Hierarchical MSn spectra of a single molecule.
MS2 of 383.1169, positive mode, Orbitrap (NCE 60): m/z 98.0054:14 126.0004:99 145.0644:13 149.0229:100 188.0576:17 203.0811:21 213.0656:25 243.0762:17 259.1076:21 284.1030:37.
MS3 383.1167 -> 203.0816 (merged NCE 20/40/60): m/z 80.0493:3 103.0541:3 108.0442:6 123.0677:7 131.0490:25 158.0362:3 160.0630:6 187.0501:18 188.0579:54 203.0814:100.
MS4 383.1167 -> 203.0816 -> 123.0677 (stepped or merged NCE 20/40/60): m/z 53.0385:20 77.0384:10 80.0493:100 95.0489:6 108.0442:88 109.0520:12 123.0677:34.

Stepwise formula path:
C19H19N4O3S+ -(C8H8N2OS)-> C11H11N2O2+
- Adduct: [M+H]+
- Molecular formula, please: C19H18N4O3S
- Proposed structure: COc1ccccc1-c1ccc(=O)n(C2CN(C(=O)c3scnc3C)C2)n1
